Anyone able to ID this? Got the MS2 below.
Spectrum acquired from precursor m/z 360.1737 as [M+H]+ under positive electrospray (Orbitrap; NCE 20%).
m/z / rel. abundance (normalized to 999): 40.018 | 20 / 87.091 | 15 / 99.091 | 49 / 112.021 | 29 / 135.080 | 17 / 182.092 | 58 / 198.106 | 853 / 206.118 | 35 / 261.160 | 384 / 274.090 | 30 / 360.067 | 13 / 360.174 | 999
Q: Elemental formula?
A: C19H25N3O2S
Q: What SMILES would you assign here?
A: CCOc1ccc(CC(=O)N2CCN(Cc3nc(C)cs3)CC2)cc1
